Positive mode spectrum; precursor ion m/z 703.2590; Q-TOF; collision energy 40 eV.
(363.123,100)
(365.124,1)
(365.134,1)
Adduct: [2M+Na]+
Neutral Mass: 340.1336
Formula: C18H17FN4O2
Rdbe: 12
